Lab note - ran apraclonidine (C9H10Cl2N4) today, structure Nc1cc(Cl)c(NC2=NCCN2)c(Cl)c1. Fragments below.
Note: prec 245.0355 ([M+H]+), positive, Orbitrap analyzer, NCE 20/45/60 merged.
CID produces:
>30%: 245.0353. 5-30%: 44.0494 / 174.0900 / 174.9824 / 209.0587. <5%: 147.0790 / 147.9714 / 173.0821 / 175.0978 / 199.9776.
